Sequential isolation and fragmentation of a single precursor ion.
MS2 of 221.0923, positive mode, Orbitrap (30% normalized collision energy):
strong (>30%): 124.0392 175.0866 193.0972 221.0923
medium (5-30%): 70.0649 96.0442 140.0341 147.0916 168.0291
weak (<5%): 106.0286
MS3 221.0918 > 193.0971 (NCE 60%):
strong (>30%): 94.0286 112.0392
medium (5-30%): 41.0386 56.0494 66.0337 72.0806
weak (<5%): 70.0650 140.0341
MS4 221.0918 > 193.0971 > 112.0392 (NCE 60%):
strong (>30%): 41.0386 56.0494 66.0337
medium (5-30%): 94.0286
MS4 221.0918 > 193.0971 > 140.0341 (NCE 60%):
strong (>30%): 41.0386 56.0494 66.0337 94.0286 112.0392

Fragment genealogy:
C11H13N2O3+ -(CO)-> C10H13N2O2+
- Fragmented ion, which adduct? [M+H]+
- Write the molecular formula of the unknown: C11H12N2O3
- Annotated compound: 6-(pyrrolidine-1-carbonyl)pyridine-2-carboxylic acid
- Predicted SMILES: O=C(O)c1cccc(C(=O)N2CCCC2)n1
